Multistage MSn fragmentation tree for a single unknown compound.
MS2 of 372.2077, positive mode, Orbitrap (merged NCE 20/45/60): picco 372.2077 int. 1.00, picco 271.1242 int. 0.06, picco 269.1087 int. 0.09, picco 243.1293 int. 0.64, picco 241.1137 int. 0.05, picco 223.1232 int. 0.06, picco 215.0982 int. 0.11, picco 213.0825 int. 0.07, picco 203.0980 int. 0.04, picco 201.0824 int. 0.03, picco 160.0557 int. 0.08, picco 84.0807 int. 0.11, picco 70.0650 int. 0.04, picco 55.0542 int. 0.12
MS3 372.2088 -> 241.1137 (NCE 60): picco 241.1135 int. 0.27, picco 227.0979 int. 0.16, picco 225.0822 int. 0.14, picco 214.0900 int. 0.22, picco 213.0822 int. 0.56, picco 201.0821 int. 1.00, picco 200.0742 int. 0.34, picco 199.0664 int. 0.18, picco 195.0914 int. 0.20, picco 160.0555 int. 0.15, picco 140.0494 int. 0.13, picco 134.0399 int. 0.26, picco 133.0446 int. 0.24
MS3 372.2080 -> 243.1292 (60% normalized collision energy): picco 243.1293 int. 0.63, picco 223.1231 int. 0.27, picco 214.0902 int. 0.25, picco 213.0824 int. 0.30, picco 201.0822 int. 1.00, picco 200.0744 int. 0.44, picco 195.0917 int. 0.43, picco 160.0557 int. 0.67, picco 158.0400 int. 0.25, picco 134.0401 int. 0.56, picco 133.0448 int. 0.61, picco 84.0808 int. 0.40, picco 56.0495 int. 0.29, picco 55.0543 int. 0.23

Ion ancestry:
C21H27FN3O2+ -(C6H13NO2)-> C15H14FN2+
C21H27FN3O2+ -(C6H11NO2)-> C15H16FN2+
1. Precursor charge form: [M+H]+
2. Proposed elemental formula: C21H26FN3O2
3. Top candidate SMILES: COCc1cc(N2CCCC(C(=O)NCC3CC3)C2)c2cc(F)ccc2n1
